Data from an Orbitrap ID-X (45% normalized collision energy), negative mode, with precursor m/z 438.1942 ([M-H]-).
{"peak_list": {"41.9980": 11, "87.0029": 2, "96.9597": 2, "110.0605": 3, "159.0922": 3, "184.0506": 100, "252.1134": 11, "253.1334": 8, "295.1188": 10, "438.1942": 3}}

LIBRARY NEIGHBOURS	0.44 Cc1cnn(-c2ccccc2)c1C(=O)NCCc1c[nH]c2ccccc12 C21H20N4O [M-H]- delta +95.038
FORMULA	C26H25N5O2
SMILES	O=C(NCCc1c[nH]c2ccccc12)C1CCN(c2ncnc3c2oc2ccccc23)CC1
